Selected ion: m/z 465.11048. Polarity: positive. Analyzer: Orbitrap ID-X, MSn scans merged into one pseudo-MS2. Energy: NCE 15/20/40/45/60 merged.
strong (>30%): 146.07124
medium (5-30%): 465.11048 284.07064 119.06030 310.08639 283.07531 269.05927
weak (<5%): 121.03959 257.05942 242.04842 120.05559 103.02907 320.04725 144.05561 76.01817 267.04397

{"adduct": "[M+H]+", "formula": "C22H18Cl2N8", "smiles": "Cc1cnc(-c2cnc(NCCNc3ccc(C#N)cn3)nc2-c2ccc(Cl)cc2Cl)[nH]1"}
